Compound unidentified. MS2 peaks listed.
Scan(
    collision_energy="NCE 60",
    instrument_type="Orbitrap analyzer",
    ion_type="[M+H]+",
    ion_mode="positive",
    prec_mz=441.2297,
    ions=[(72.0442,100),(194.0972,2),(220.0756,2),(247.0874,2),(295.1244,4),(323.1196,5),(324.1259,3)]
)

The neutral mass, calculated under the [M+H]+ assumption, is 441.2297 - 1.0073 = 440.2224 Da.
5 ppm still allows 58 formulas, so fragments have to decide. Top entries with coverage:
C18H37ClN4O4S 0.0 ppm, 94%
C14H27F3N10O3 +1.0 ppm, 96%
C18H30FN8O2P +2.5 ppm, 96%
C27H28N4O2 +2.7 ppm, 100%
Assigned: C27H28N4O2; ppm error +2.7; rings + double bonds 16.
MS2 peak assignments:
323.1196 C22H15N2O+, loss of C5H14N2O
295.1244 C21H15N2+, loss of C6H14N2O2
72.0442 C3H6NO+, loss of C24H23N3O
Everything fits CN(C)Cc1cccc(N=C(c2ccccc2)c2c(O)[nH]c3cc(C(=O)N(C)C)ccc23)c1, a C27H28N4O2 molecule.
